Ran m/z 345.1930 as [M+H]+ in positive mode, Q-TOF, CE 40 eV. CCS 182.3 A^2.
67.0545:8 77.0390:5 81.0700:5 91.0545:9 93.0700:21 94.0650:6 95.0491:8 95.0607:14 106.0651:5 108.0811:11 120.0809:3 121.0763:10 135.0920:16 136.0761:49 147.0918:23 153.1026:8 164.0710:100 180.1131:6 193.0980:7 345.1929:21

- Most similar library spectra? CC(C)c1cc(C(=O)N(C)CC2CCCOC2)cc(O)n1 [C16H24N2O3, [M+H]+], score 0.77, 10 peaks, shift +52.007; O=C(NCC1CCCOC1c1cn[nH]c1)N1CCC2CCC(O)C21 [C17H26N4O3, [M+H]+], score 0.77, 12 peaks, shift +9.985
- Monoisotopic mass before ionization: 344.1848
- Determine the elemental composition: C18H24N4O3
- List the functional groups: amide, alcohol, pyridine, pyrrolidine, pyrazole
- Give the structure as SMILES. CC(C)c1cc(C(=O)N2CC(CO)C(c3cnn(C)c3)C2)cc(O)n1
